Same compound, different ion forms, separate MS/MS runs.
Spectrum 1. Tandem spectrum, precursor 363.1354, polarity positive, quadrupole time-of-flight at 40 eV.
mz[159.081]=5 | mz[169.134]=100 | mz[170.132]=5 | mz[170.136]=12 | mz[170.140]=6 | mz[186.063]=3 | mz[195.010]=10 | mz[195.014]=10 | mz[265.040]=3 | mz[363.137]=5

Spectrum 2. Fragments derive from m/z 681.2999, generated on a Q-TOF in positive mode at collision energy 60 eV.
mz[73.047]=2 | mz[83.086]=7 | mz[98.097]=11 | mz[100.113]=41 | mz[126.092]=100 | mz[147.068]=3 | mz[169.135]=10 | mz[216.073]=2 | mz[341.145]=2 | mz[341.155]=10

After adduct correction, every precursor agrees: 340.1462 from 363.1354 as [M+Na]+, 340.1463 from 681.2999 as [2M+H]+.
formula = C16H24N2O4S
fragments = from the [2M+H]+ precursor, 169.135 C9H17N2O+, 126.092 C7H12NO+, 100.113 C6H14N+, 98.097 C6H12N+, 83.086 C6H11+
smiles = CC1CCCCN1C(=O)NCCOc1ccc(S(C)(=O)=O)cc1
